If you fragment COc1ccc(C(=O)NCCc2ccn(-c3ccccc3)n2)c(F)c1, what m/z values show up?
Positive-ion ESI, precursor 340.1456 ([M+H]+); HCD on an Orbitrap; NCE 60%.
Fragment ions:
up to 5%	113.0395 [C6H6FO+] / 95.0489 / 123.0352 / 171.0919 [C11H11N2+] / 97.0446 [C6H6F+]
5 to 30%	106.0649 [C7H8N+] / 110.0161 [C6H3FO+]
over 30%	153.0346 [C8H6FO2+]
